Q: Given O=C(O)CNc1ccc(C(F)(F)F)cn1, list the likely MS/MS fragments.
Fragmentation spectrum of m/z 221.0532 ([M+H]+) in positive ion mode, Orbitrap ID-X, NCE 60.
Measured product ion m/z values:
[175.048, 76] | [164.032, 100] | [148.037, 22] | [146.021, 16] | [128.031, 4]
[126.015, 3] | [124.019, 3] | [104.013, 6]
